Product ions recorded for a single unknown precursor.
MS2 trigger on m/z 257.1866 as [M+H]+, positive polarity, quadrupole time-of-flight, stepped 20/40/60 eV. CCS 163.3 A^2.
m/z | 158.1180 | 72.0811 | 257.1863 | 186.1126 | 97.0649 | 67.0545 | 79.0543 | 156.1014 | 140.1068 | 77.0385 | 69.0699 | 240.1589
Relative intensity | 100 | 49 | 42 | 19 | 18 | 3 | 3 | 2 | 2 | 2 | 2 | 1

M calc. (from [M+H]+): 257.1866 - 1.0073 = 256.1793 Da
Tolerance 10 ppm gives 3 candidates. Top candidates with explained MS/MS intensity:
C13H24N2O3 +2.5 ppm, 99%
C11H21FN6 -7.2 ppm, 39%
C13H24F4 -8.2 ppm, 0%
m/z 158.1180 cannot arise from C11H21FN6, but from C13H24N2O3 it is readily C8H16NO2+.
Since C13H24N2O3 explains more fragment intensity than any rival, it was chosen (+2.5 ppm, RDBE 3).
Formulas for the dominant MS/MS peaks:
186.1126 C9H16NO3+, loss of C4H9N
158.1180 C8H16NO2+, loss of C5H9NO
97.0649 C6H9O+, loss of C7H16N2O2
72.0811 C4H10N+, loss of C9H15NO3
67.0545 C5H7+, loss of C8H18N2O3
Annotation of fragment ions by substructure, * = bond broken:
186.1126 *C(=O)N1CCOC2(CCOCC2)C1
158.1180 *N1CCOC2(CCOCC2)C1
97.0649 *CC1(*)CCOCC1
72.0811 *C(N)CCC
It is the C13H24N2O3 compound drawn as CCCC(N)C(=O)N1CCOC2(CCOCC2)C1.
